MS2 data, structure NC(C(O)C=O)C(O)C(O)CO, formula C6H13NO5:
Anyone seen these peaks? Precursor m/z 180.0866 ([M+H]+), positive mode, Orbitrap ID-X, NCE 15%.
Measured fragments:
m/z:
60.044,72.044,84.044,85.028,126.054,144.065,162.076,180.086
Relative:
0.24,0.39,0.39,0.12,0.11,0.26,1.00,0.08
ann:
C2H6NO+,C3H6NO+,C4H6NO+,C4H5O2+,C6H8NO2+,C6H10NO3+,C6H12NO4+,C6H14NO5+
